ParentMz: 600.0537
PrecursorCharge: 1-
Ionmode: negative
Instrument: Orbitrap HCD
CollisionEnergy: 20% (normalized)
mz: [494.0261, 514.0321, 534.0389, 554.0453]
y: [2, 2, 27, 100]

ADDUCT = [M+HCOO]-
NEUTRAL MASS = 555.0551
CANDIDATE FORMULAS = C22H17Cl2F6N3O3 (+0.7 ppm), C24H17ClF3NO9 (+2.0 ppm), C21H15ClN9O6P (-3.0 ppm), C17H19FN3O15P (+3.1 ppm); 357 CHNOPSFCl formulas within 5 ppm
FORMULA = C22H17Cl2F6N3O3
NEUTRAL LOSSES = CH2O2 (formic acid from the adduct) to 554.0453
CLASS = Benzenoids > Benzene and substituted derivatives > Benzoic acids and derivatives
NAME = Fluralaner
SMILES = Cc1cc(C2=NOC(c3cc(Cl)cc(Cl)c3)(C(F)(F)F)C2)ccc1C(=O)NCC(=O)NCC(F)(F)F
